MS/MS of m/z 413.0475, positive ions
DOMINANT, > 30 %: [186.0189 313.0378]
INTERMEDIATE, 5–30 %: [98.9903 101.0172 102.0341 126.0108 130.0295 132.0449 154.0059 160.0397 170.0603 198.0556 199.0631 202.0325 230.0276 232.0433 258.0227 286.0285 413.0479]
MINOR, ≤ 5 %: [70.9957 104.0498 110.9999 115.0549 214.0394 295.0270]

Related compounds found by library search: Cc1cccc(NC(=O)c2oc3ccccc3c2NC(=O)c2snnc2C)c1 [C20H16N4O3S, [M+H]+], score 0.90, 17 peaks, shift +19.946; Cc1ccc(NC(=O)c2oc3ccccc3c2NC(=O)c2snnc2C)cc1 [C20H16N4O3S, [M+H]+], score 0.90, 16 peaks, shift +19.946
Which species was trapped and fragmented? [M+H]+
Which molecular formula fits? C19H13ClN4O3S
Single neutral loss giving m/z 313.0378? C3H4N2S
How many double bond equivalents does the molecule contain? 15
In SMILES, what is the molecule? Cc1nnsc1C(=O)Nc1c(C(=O)Nc2cccc(Cl)c2)oc2ccccc12
Instrument: Bruker timsTOF Pro 2
CE: 20/40/60 eV combined
Collision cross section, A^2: 202.3
